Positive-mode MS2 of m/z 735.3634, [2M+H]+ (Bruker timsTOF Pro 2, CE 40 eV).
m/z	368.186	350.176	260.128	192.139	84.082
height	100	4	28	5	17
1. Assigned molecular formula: C22H25NO4
2. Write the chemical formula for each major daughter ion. 368.186 C22H26NO4+, 350.176 C22H24NO3+, 260.128 C15H18NO3+, 192.139 C12H18NO+, 84.082 C5H10N+
3. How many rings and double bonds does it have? 11
4. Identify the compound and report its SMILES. Cc1ccc(OC2CCN(C(=O)CCc3ccc(C(=O)O)cc3)CC2)cc1
